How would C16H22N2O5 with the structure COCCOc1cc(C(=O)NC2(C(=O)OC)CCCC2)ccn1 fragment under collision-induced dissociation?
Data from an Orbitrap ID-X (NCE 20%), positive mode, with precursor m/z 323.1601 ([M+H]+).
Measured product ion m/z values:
strong (>30%): 205.0970 [C11H13N2O2+] 263.1388 [C14H19N2O3+] 265.1181 [C13H17N2O4+] 323.1597 [C16H23N2O5+]
medium (5-30%): 59.0490 [C3H7O+] 291.1339 [C15H19N2O4+]
weak (<5%): 177.1020 [C10H13N2O+] 180.0656 [C9H10NO3+] 231.1125 [C13H15N2O2+] 233.0919 [C12H13N2O3+] 235.1440 [C13H19N2O2+]
